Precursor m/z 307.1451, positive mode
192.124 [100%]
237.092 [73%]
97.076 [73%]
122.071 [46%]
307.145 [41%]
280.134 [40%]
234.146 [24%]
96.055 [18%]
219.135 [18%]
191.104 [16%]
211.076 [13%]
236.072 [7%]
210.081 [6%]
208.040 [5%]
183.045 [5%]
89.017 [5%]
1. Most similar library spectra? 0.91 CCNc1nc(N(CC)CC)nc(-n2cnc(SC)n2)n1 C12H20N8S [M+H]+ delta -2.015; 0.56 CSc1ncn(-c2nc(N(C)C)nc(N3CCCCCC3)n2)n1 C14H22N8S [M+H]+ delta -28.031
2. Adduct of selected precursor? [M+H]+
3. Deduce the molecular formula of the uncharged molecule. C12H18N8S
4. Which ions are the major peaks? 236.072 C8H10N7S+, 208.040 C6H6N7S+, 192.124 C9H14N5+
5. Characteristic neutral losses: C4H9N (pyrrolidine) to 236.072
6. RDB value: 8
7. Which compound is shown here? N-ETHYL-4-[3-(METHYLSULFANYL)-1H-1,2,4-TRIAZOL-1-YL]-6-(PYRROLIDIN-1-YL)-1,3,5-TRIAZIN-2-AMINE
8. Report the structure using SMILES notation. CCNc1nc(N2CCCC2)nc(-n2cnc(SC)n2)n1
9. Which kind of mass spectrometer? Orbitrap ID-X
10. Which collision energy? NCE 45
